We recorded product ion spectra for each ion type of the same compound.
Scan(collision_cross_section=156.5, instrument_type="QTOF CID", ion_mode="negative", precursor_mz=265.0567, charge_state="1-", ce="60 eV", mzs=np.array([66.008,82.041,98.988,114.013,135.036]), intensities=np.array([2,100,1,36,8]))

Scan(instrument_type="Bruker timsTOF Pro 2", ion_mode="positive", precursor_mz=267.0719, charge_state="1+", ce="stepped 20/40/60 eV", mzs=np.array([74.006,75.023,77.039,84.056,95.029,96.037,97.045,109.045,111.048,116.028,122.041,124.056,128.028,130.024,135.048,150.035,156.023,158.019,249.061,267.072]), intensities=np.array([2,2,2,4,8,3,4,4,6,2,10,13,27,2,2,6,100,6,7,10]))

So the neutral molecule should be 266.0640 from 265.0567 as [M-H]-, 266.0646 from 267.0719 as [M+H]+.
Write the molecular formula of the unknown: C11H11FN4OS. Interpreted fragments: from the [M-H]- precursor, 114.013 C3H4N3S-; 82.041 C3H4N3-. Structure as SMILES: Cn1cnnc1SCC(=O)Nc1ccc(F)cc1.
